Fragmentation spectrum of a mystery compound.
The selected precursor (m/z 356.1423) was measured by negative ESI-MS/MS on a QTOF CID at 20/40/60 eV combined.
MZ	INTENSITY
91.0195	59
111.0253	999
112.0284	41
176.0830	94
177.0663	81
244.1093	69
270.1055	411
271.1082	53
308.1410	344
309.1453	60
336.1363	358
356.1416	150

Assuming [M-H]-, subtracting the adduct gives 356.1423 + 1.0073 = 357.1496 Da for the neutral.
Accurate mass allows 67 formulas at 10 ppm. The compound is C19H20FN3O3 (+2.0 ppm, 11 rings plus double bonds).
Identify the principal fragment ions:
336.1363 C19H18N3O3-, loss of hydrogen fluoride (FH)
308.1410 C18H18N3O2-, loss of CHFO
270.1055 C15H13FN3O-, loss of C4H6O2
176.0830 C9H10N3O-, loss of C10H9FO2
111.0253 C6H4FO-, loss of C13H15N3O2
We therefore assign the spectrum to CCC(Oc1ccccc1F)C(=O)Nc1ccc(NC(=O)C2CC2)nc1, a compound of formula C19H20FN3O3.
